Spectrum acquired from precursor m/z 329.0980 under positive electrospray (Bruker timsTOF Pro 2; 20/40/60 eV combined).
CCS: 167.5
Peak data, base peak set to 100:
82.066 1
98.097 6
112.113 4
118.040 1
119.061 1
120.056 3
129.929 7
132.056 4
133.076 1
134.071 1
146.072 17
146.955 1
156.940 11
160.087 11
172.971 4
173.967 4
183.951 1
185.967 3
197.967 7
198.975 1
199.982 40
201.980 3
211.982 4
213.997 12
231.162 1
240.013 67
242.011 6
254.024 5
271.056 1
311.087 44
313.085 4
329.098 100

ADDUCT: [M+H]+
NEUTRAL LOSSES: H2O (water) to 311.087
FORMULA: C13H21BrN4O
SMILES: CC1CN(c2ncncc2Br)CCN1CC(C)(C)O
